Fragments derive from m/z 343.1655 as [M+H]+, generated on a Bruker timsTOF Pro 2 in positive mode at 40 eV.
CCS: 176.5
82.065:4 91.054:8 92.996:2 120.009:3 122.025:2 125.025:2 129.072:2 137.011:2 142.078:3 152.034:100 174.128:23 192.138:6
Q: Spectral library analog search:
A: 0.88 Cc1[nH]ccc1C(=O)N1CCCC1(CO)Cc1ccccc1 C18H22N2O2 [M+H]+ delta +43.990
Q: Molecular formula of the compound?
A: C19H22N2O4
Q: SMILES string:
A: COc1cc(=O)[nH]cc1C(=O)N1CCCC(CO)(c2ccccc2)C1
